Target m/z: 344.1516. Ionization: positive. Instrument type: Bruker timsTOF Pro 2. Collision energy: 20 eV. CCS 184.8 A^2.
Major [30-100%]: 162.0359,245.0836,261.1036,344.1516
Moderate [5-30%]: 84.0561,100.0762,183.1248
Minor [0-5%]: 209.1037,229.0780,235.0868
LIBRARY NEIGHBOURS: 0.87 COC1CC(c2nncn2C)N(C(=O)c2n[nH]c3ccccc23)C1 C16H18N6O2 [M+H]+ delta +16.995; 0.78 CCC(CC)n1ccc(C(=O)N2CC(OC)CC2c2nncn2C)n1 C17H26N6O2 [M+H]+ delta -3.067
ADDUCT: [M+H]+
FORMULA: C17H18FN5O2
GROUPS: amide; methoxy; benzene ring; indole; pyrrolidine; aryl fluoride
SMILES: COC1CC(c2nncn2C)N(C(=O)c2cc3c(F)cccc3[nH]2)C1
